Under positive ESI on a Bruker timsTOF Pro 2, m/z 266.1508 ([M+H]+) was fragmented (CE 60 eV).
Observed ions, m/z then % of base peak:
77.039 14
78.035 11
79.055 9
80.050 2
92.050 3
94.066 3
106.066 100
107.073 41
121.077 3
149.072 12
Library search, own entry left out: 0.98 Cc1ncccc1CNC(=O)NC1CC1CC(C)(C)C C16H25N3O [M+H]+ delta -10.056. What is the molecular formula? C13H19N3O3. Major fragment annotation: 107.073 C7H9N+; 106.066 C7H8N+; 77.039 C6H5+. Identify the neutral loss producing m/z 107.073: C6H11N2O3. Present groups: urea, pyridine. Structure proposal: Cc1ncccc1CNC(=O)NCC1COCCO1.
